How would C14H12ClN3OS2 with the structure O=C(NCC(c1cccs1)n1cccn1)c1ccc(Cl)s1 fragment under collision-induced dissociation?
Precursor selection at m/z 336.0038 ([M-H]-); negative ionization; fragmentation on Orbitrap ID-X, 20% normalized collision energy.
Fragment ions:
MZ	INTENSITY
41.9980	31
67.0295	11
80.9798	3
116.9565	100
159.9622	2
218.0387	8
300.0263	2
336.0037	26
